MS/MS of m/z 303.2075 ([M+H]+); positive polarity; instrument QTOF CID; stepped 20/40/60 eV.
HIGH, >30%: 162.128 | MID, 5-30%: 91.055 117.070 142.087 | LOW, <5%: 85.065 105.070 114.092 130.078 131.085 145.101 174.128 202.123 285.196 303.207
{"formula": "C18H26N2O2", "smiles": "CC(C)(C)C(=O)NCC(=O)N1CCC(Cc2ccccc2)C1"}
